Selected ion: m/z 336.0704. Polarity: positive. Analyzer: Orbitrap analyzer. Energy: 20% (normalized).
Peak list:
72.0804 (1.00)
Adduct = [M+H]+
Formula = C15H18BrN3O
Smiles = CC(c1nc(C2(c3ccccc3Br)CC2)no1)N(C)C
